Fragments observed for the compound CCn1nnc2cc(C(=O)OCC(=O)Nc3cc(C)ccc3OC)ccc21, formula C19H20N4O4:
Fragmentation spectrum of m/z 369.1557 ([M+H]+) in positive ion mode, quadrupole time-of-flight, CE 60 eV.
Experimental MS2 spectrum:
strong (>30%): 90.0338 [C6H4N+] 118.0291 [C7H4NO+] 164.0460 [C7H6N3O2+]
medium (5-30%): 80.0497 91.0543 [C7H7+] 108.0449 117.0574 [C8H7N+] 134.0604 [C8H8NO+] 146.0354 [C7H4N3O+] 147.0781 192.0774 [C9H10N3O2+]
weak (<5%): 135.0677
